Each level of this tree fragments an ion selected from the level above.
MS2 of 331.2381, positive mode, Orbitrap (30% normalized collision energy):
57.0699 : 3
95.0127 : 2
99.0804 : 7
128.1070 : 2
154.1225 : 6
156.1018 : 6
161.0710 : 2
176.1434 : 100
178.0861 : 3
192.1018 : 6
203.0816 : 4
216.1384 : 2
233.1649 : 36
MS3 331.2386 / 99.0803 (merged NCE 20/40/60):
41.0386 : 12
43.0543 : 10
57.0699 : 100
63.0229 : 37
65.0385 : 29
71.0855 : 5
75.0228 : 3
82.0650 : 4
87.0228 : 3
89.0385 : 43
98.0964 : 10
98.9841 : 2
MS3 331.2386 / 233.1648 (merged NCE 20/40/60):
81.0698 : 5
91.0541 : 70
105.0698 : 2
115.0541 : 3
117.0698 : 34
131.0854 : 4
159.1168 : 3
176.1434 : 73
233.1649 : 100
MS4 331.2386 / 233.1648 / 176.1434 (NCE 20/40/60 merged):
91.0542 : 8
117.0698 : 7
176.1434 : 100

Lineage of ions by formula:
C20H31N2O2+, minus C14H20N2O gives C6H11O+
C20H31N2O2+, minus C6H10O gives C14H21N2O+, minus C2H3NO gives C12H18N+
Question: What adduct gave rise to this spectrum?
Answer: [M+H]+
Question: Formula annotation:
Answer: C20H30N2O2
Question: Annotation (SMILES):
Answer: CC(C)(C)CC(=O)NCC(=O)N1CCCC1CCc1ccccc1
